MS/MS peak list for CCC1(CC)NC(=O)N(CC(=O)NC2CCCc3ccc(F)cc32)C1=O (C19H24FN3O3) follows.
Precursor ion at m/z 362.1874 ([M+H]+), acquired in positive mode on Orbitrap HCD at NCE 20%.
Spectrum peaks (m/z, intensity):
Less abundant | 141.1022; 169.0971; 187.1076
Abundant | 149.0760; 197.0919; 214.1185
